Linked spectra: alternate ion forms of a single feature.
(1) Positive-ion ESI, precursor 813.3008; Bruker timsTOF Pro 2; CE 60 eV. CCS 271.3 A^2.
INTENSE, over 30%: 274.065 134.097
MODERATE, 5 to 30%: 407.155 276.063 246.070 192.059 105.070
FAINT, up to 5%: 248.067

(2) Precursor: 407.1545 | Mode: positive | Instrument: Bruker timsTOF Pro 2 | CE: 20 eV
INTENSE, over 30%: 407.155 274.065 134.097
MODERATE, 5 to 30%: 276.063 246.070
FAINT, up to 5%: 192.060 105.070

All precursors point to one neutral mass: 406.1468 from 813.3008 as [2M+H]+, 406.1472 from 407.1545 as [M+H]+.
What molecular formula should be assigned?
C22H22N4O2S
Major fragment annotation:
from the [2M+H]+ precursor, 246.070 C12H12N3OS+, 192.059 C9H10N3S+, 134.097 C9H12N+, 105.070 C8H9+
Candidate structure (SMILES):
O=C(Nc1nnc(Cc2ccccc2)s1)C1CC(=O)N(CCc2ccccc2)C1
Compound:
N-(5-benzyl-1,3,4-thiadiazol-2-yl)-5-oxo-1-(2-phenylethyl)pyrrolidine-3-carboxamide
